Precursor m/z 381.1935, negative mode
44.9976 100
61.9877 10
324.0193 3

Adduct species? [M+HCOO]-. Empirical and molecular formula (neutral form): C20H24N4O. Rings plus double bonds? 11. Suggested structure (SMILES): Cc1ccccc1-c1ccc(N2CCC(C(=O)NC3CC3)CC2)nn1. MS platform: Orbitrap ID-X. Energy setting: NCE 20%.
